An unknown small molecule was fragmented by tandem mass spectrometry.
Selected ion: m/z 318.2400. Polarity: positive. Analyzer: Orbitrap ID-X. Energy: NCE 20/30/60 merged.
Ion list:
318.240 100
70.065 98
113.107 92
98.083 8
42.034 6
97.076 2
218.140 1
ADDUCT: [M+H]+
FORMULA: C16H27N7
NAME: N,N-DIETHYL-5-METHYL-2-[(4-METHYLPIPERAZIN-1-YL)METHYL]-[1,2,4]TRIAZOLO[1,5-A]PYRIMIDIN-7-AMINE
SMILES: CCN(CC)c1cc(C)nc2nc(CN3CCN(C)CC3)nn12
